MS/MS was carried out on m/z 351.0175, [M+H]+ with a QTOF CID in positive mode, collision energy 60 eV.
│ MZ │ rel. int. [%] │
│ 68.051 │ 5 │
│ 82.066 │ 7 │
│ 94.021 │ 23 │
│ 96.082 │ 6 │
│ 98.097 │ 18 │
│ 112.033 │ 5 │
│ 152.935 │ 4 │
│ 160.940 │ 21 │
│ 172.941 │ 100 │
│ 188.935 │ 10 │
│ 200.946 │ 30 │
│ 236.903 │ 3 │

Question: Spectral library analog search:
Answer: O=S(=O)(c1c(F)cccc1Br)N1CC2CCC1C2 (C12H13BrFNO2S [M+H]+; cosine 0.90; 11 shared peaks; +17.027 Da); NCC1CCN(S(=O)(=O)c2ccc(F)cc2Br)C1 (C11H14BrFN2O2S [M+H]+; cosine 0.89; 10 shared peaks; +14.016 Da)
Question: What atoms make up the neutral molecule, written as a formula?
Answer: C12H16BrFN2O2S
Question: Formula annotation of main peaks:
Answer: 172.941 C6H3BrF+, 98.097 C6H12N+, 96.082 C6H10N+, 94.021 C6H3F+, 82.066 C5H8N+
Question: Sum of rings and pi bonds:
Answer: 5
Question: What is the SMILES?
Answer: O=S(=O)(NCCC1CCNC1)c1ccc(F)cc1Br
